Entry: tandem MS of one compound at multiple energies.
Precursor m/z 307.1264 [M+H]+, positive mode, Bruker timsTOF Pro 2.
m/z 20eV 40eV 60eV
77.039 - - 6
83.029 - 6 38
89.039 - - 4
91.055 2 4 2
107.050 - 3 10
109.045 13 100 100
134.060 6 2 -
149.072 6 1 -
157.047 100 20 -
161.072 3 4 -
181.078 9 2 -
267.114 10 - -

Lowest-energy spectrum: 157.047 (C8H7F2O+) on top. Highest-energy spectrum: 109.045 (C7H6F+) on top.
Fragments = 157.047 C8H7F2O+, 109.045 C7H6F+
Formula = C16H16F2N2O2
Smiles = Cc1ccc(NCc2ccccc2OC(F)F)cc1C(N)=O
